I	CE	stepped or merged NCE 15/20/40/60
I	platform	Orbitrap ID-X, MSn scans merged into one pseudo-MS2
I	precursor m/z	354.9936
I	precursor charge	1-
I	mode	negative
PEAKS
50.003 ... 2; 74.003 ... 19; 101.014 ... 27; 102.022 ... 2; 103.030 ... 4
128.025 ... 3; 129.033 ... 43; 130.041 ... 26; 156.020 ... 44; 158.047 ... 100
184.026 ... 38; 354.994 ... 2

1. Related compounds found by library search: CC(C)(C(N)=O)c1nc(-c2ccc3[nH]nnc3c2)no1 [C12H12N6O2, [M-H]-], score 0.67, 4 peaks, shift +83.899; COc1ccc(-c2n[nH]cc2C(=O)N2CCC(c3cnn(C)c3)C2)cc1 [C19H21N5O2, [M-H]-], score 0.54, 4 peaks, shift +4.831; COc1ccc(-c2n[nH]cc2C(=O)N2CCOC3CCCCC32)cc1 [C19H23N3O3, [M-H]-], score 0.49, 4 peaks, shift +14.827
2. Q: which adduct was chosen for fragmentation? [M-H]-
3. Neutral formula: C14H9BrN6O
4. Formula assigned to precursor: C14H8BrN6O-
5. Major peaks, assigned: 184.026 C8H2N5O-; 158.047 C7H4N5-; 101.014 C6HN2-
6. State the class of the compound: Benzene and substituted derivatives / N-phenylureas
7. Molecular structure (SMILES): N#Cc1ccc(NC(=O)Nc2ccccc2Br)c2n[nH]nc12
